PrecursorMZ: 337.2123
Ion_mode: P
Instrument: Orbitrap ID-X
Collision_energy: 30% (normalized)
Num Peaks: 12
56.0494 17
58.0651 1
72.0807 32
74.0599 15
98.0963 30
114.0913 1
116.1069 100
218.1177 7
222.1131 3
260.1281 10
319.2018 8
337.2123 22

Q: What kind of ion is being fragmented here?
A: [M+H]+
Q: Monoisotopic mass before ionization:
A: 336.2049
Q: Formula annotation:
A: C18H28N2O4
Q: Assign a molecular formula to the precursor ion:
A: C18H29N2O4+
Q: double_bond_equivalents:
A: 6
Q: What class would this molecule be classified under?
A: Organooxygen compounds / Carbonyl compounds
Q: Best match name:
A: acebutolol
Q: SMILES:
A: CCCC(=O)Nc1ccc(OCC(O)CNC(C)C)c(C(C)=O)c1
